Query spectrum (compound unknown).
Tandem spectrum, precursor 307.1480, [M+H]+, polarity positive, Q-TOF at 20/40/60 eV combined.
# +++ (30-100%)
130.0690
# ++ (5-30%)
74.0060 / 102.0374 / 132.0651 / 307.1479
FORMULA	C16H22N2O2S
SMILES	CC(C(=O)N1CCCc2cccc(O)c21)N1CCSCC1
